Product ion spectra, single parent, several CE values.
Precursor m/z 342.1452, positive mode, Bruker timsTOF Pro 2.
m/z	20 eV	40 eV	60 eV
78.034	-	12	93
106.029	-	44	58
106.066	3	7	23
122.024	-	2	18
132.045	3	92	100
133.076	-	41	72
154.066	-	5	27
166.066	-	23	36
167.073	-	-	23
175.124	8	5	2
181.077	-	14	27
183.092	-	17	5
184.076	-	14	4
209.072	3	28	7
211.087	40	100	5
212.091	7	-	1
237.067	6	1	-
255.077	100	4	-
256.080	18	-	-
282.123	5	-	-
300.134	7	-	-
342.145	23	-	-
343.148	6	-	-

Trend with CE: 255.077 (C14H11N2O3+) dominant early, 132.045 (C8H6NO+) dominant late.
So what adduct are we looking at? [M+H]+
What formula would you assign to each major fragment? 255.077 C14H11N2O3+, 211.087 C13H11N2O+, 209.072 C13H9N2O+, 183.092 C12H11N2+, 181.077 C12H9N2+, 133.076 C8H9N2+, 132.045 C8H6NO+, 122.024 C6H4NO2+
Identify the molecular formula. C18H19N3O4
Report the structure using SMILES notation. CCN(Cc1ccccc1NC(=O)c1ccc(C(=O)O)nc1)C(C)=O
